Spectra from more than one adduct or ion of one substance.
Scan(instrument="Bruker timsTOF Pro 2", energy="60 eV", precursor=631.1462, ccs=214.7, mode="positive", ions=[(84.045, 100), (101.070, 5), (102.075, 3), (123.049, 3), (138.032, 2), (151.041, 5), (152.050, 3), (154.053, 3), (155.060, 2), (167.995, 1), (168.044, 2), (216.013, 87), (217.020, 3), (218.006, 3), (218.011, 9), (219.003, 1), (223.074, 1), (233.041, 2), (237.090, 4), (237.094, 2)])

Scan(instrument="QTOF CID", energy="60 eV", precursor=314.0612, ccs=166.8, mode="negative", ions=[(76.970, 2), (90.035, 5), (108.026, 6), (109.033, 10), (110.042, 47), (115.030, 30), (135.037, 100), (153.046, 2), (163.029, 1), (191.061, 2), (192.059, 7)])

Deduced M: 315.0695 from 631.1462 as [2M+H]+, 315.0685 from 314.0612 as [M-H]-.
State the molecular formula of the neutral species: C12H14FN3O4S. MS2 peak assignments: from the [M-H]- precursor, 135.037 C7H4FN2-, 110.042 C6H5FN-, 108.026 C6H3FN-, 90.035 C6H4N-. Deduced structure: CS(=O)(=O)Nc1ccc(F)cc1C(=O)NC1CNC(=O)C1.
